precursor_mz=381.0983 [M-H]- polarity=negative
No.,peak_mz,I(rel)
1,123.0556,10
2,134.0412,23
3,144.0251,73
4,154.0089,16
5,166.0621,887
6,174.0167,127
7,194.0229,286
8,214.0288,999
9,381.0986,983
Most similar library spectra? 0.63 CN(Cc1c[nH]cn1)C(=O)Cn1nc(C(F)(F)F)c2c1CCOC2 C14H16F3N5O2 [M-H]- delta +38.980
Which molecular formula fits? C17H14F4N4O2
Annotated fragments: 214.0288 C10H4F4N-; 166.0621 C7H8N3O2-; 144.0251 C9H3FN-
Substructure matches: amide, benzene ring, indole, imidazole, trifluoromethyl, aryl fluoride
Proposed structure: O=C(NC(c1c[nH]c2cccc(F)c12)C(F)(F)F)c1cn2c(n1)COCC2
Molecule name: N-[2,2,2-trifluoro-1-(4-fluoro-1H-indol-3-yl)ethyl]-5H,6H,8H-imidazo[2,1-c][1,4]oxazine-2-carboxamide
Instrument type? Bruker timsTOF Pro 2
CE: 20/40/60 eV combined
Collision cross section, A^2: 187.4
